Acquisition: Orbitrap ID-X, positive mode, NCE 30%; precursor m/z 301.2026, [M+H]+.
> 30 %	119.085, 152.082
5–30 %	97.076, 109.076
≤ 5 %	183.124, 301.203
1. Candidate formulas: C17H24N4O (+1.0 ppm), C14H25FN4O2 (-2.8 ppm), C15H29N2O2P (-4.5 ppm); 5 CHNOPSFCl formulas within 5 ppm
2. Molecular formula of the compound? C17H24N4O
3. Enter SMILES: Cc1ccc(C(C)N(C)C(=O)NCc2cc(C)nn2C)cc1
